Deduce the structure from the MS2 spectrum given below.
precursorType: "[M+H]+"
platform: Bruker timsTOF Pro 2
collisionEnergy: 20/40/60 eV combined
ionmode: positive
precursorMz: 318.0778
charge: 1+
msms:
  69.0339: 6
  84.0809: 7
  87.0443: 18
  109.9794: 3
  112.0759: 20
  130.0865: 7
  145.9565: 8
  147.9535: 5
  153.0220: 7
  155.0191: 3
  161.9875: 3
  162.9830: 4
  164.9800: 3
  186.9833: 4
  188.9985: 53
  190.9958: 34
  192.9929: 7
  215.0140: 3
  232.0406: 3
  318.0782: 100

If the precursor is [M+H]+, then M = 318.0778 - 1.0073 = 317.0705 Da.
Formula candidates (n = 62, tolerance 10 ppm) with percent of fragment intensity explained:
C10H20ClNO6S +1.7 ppm, 67%
C9H20NO7PS +2.3 ppm, 69%
C13H17Cl2N3O2 +2.3 ppm, 74%
C12H17ClN3O3P +2.9 ppm, 72%
Parsimony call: C13H17Cl2N3O2 (+2.3 ppm, RDBE 6) beats C12H17ClN3O3P, which covers the fragments equally but needs more heteroatom kinds.
Diagnostic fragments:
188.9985 C7H7Cl2N2+, loss of C6H11NO2
162.9830 C5H5Cl2N2+, loss of C8H13NO2
153.0220 C7H6ClN2+, loss of C6H12ClNO2
145.9565 C5H2Cl2N+, loss of C8H16N2O2
130.0865 C6H12NO2+, loss of C7H6Cl2N2
112.0759 C6H10NO+, loss of C7H8Cl2N2O
87.0443 C4H7O2+, loss of C9H11Cl2N3
84.0809 C5H10N+, loss of C8H8Cl2N2O2
69.0339 C4H5O+, loss of C9H13Cl2N3O
Output: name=4-[4-(3,5-dichloropyridin-2-yl)piperazin-1-yl]butanoic acid; formula=C13H17Cl2N3O2; smiles=Clc1cc(Cl)cnc1N1CCN(CCCC(=O)O)CC1
